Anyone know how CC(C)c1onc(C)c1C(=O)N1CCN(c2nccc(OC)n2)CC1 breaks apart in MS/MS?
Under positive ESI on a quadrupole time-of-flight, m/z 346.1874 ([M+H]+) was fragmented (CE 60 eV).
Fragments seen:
Intense (> 30 %): [82.0287]
Moderate (5–30 %): [71.0493, 176.0717]
Faint (≤ 5 %): [77.0386, 81.0439, 83.0611, 109.0398, 125.0717]
